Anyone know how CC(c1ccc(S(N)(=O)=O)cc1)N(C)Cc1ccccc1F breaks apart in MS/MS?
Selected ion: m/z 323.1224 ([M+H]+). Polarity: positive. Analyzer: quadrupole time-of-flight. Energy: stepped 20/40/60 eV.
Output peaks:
S 30-100%: 109.0454 [C7H6F+],120.0813 [C8H10N+],140.0876 [C8H11FN+],184.0433 [C8H10NO2S+] | M 5-30%: 77.0393,79.9808 [H2NO2S+],91.0549,103.0549,104.0621 [C8H8+],105.0697 [C8H9+],121.0679,323.1233 [C16H20FN2O2S+] | W 0-5%: 83.0300,93.0706,138.0720 [C8H9FN+]
Ion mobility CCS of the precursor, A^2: 177.1
